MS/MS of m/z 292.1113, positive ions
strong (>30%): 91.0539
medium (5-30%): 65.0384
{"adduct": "[M+H]+", "candidate_formulas": "C14H17N3O2S (-0.4 ppm), C6H19ClFN7OS (-1.4 ppm), C16H18ClNO2 (+4.9 ppm); 19 CHNOPSFCl formulas within 5 ppm", "formula": "C14H17N3O2S", "smiles": "CN(C)S(=O)(=O)c1ccc(NCc2ccccc2)nc1", "instrument": "Orbitrap ID-X", "collision_energy": "NCE 60"}
